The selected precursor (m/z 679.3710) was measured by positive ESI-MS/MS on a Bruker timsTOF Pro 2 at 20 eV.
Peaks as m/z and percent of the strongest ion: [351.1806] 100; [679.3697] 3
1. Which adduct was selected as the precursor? [2M+Na]+
2. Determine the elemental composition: C18H24N4O2
3. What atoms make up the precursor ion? C36H48N8NaO4+
